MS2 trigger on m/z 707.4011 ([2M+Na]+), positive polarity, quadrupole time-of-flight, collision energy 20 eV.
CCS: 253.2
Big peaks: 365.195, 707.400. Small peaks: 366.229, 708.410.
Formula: C19H26N4O2
Fragments: 365.195 C19H26N4NaO2+
